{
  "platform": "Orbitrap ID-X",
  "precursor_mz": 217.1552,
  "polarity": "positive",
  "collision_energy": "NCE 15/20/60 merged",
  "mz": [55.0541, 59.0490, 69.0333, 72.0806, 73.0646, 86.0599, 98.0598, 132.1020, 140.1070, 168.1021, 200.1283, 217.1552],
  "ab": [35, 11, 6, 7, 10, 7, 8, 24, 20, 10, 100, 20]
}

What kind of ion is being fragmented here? [M+H]+. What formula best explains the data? C10H20N2O3. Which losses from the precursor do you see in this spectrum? H3N (ammonia) to 200.1283. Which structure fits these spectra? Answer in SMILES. COC(=O)C(C)(C)CNC(=O)CCCN.
